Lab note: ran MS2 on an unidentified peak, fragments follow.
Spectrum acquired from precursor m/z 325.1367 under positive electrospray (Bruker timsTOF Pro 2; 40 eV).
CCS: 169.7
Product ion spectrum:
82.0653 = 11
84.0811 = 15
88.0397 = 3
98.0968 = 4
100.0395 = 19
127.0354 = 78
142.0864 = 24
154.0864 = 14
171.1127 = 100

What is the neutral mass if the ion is [M+H]+? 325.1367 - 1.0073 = 324.1294 Da.
Mass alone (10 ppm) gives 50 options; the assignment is C16H18F2N2O3, error +2.7 ppm, RDBE 8.
Fragment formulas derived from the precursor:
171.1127 C8H15N2O2+, loss of C8H4F2O
154.0864 C8H12NO2+, loss of C8H7F2NO
142.0864 C7H12NO2+, loss of C9H7F2NO
127.0354 C7H5F2+, loss of C9H14N2O3
100.0395 C4H6NO2+, loss of C12H13F2NO
84.0811 C5H10N+, loss of C11H9F2NO3
82.0653 C5H8N+, loss of C11H11F2NO3
Result: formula C16H18F2N2O3, SMILES O=C(Cc1cc(F)ccc1F)N1CCC(CN2CCOC2=O)C1
